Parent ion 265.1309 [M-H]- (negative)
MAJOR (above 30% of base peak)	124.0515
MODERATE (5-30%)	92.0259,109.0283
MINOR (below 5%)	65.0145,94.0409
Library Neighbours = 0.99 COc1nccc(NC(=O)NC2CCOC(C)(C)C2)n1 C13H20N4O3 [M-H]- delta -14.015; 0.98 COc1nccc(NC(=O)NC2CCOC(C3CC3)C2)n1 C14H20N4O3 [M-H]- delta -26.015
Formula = C12H18N4O3
Smiles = COc1nccc(NC(=O)NCC2CCOCC2)n1
Instrument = Bruker timsTOF Pro 2
Collision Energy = 40 eV
Ccs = 166.8
